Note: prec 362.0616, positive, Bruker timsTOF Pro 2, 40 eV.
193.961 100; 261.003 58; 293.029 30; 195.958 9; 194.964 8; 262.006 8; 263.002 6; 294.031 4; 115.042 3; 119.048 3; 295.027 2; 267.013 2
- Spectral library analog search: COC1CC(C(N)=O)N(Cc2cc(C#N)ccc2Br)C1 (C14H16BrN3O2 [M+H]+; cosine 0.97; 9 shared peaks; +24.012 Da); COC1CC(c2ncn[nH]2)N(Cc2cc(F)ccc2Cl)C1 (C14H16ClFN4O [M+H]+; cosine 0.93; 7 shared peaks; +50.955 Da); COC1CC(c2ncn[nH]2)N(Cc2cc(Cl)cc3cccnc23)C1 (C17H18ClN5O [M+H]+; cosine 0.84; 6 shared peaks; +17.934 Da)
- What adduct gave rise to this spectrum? [M+H]+
- Identify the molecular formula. C15H16BrN5O
- Anyone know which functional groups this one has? methoxy, tertiary amine, nitrile, benzene ring, pyrrolidine, aryl bromide
- Proposed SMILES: COC1CC(c2ncn[nH]2)N(Cc2ccc(C#N)cc2Br)C1
